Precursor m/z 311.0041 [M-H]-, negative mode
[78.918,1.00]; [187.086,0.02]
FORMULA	C12H13BrN2O3
SMILES	O=C(O)C1CCCCN1C(=O)c1ccc(Br)cn1
INSTRUMENT	Bruker timsTOF Pro 2
COLLISION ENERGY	60 eV
CCS	164.4
